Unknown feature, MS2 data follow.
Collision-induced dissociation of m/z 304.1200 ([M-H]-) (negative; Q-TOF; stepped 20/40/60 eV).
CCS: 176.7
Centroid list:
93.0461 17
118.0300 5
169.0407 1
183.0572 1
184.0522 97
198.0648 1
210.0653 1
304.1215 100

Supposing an [M-H]- ion, M works out to 304.1200 + 1.0073 = 305.1273 Da.
29 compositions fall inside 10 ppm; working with C17H15N5O (-1.3 ppm; RDBE 13).
Peak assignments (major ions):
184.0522 C10H6N3O-, loss of C7H8N2
93.0461 C5H5N2-, loss of C12H9N3O
Substructure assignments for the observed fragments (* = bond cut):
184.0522 *Nc1ncnc2c1oc1ccccc12
93.0461 *Nc1ccccn1
Everything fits c1ccc(NCCNc2ncnc3c2oc2ccccc23)nc1, a C17H15N5O molecule.
